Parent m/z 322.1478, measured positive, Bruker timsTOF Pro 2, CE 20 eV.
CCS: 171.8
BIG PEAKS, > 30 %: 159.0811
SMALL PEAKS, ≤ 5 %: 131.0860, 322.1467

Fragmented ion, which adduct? [M+H]+. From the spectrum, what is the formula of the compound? C17H23NO3S. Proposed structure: Cc1ccc(C(=O)N(CCS(C)(=O)=O)C2CC2)c2c1CCC2.
